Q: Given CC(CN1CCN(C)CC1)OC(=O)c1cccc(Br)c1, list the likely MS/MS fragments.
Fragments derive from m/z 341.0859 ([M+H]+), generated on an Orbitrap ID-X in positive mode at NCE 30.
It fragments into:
- large (above 30% of base peak): 141.1386 [C8H17N2+]	240.9860 [C10H10BrO2+]	341.0860 [C15H22BrN2O2+]	182.9441 [C7H4BrO+]
- medium (5-30%): 70.0650 [C4H8N+]	98.0963 [C6H12N+]
- small (below 5%): 98.0838 [C5H10N2+]
